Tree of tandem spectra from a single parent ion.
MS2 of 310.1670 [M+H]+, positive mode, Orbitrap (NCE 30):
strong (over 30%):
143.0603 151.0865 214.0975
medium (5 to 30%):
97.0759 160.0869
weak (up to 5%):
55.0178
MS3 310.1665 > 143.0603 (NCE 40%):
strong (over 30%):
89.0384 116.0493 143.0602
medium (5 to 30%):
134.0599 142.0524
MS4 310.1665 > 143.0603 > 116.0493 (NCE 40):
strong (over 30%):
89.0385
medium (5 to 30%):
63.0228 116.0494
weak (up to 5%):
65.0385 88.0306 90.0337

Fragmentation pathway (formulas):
C17H20N5O+ -(C8H13N3O)-> C9H7N2+ -(CHN)-> C8H6N+
Q: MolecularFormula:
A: C17H19N5O
Q: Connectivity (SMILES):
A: Cc1cc(C)n(CCC(=O)NN=Cc2c[nH]c3ccccc23)n1
